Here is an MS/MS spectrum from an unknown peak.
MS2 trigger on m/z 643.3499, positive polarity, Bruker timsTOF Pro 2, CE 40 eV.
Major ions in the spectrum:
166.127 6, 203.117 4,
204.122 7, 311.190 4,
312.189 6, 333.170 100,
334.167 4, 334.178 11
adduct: [2M+Na]+
neutral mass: 310.1794
precursor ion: C36H44N8NaO2+
fragments: 333.170 C18H22N4NaO+, 203.117 C12H15N2O+
formula: C18H22N4O
rdbe: 10
groups: amide; tertiary amine; benzene ring; imidazole
smiles: CC(C(=O)N1CCc2ccccc21)N1CCc2c(ncn2C)C1
name: 1-(2,3-dihydro-1H-indol-1-yl)-2-{1-methyl-1H,4H,5H,6H,7H-imidazo[4,5-c]pyridin-5-yl}propan-1-one
